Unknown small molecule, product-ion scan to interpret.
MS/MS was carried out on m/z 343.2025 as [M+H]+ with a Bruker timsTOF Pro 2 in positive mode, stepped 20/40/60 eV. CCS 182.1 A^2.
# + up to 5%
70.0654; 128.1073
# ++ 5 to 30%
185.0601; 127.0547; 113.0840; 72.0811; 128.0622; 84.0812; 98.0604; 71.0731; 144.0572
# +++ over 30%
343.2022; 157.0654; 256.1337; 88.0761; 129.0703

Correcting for [M+H]+, the parent compound comes out at 343.2025 - 1.0073 = 342.1952 Da.
There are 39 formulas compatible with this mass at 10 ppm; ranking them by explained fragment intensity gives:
C20H26N2O3 +2.6 ppm, 100%
C11H28FN6O3P +2.2 ppm, 94%
C10H24F2N8O3 +3.7 ppm, 78%
In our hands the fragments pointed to C20H26N2O3: +2.6 ppm, RDBE 9.
Diagnostic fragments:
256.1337 C16H18NO2+, loss of morpholine (C4H9NO)
185.0601 C12H9O2+, loss of C8H18N2O
157.0654 C11H9O+, loss of C9H18N2O2
129.0703 C10H9+, loss of C10H18N2O3
88.0761 C4H10NO+, loss of C16H17NO2
Possible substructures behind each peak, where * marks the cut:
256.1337 *C(C)(C)CNC(=O)COc1cccc2ccccc12
185.0601 *C(=O)COc1cccc2ccccc12
157.0654 *COc1cccc2ccccc12
129.0703 *c1cccc2ccccc12
This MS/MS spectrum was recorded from c12ccccc1c(OCC(=O)NCC(C)(C)N1CCOCC1)ccc2, which has the formula C20H26N2O3.
